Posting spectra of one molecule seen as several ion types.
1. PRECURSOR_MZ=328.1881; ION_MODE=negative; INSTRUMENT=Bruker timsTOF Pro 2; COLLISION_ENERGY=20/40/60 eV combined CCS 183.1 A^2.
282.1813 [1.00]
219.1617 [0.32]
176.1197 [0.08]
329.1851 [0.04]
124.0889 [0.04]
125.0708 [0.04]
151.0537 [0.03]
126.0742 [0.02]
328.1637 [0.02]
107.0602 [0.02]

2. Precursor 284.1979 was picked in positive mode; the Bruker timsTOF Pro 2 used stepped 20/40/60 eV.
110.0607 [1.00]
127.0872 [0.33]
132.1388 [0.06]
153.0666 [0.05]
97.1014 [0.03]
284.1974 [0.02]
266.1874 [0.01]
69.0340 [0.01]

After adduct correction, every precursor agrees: 283.1899 from 328.1881 as [M+HCOO]-, 283.1906 from 284.1979 as [M+H]+.
- Which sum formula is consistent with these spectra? C14H25N3O3
- Fragment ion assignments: from the [M+H]+ precursor, 153.0666 C7H9N2O2+, 132.1388 C7H18NO+, 127.0872 C6H11N2O+, 110.0607 C6H8NO+, 97.1014 C7H13+
- Suggested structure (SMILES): Cc1nc(CNC(=O)NC(CCO)C(C)(C)C)oc1C
